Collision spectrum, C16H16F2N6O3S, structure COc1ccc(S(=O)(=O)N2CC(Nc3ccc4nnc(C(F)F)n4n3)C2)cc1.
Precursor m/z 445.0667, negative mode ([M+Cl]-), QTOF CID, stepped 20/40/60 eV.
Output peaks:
Strong | 409.091, 210.060
Medium | 190.053, 186.022, 171.014, 142.041
Weak | 222.060, 118.041, 116.028, 116.023, 115.029, 107.040, 69.035
CCS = 193.4
